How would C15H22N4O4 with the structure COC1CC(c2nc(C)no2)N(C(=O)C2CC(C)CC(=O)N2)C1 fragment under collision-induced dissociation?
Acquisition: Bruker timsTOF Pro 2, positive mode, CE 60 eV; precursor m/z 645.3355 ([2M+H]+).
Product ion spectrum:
Tall, over 30%: 100.076 [C5H10NO+] 112.076 [C6H10NO+] 184.109 [C8H14N3O2+]
Medium, 5 to 30%: 68.050 [C4H6N+]
Short, up to 5%: 69.034 [C4H5O+] 239.140 [C12H19N2O3+]
CCS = 237.6
